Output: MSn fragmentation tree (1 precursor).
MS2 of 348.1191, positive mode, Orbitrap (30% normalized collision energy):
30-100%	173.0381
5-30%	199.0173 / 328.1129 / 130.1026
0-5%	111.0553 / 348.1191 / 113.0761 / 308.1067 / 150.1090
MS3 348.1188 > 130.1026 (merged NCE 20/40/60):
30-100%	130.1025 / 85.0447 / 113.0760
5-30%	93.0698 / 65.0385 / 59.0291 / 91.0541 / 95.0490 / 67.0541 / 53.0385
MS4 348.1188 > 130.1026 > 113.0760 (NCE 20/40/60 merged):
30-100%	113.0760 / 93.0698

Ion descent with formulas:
C14H20F2N3O3S+ -(C7H7FN2O3S)-> C7H13FN+ -(H3N)-> C7H10F+
Name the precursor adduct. [M+H]+
Deduce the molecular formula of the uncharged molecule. C14H19F2N3O3S
SMILES: CS(=O)(=O)c1ccnc(NC(=O)NCCC2CCC(F)(F)C2)c1
